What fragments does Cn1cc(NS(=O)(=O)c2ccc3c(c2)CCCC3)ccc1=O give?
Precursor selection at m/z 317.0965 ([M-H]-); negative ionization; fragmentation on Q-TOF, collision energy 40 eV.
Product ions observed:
strong (>30%): 195.0484
medium (5-30%): 123.0562 131.0861 238.1108 302.0725 317.0960
weak (<5%): 108.0324 196.1129
CCS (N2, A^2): 178.3
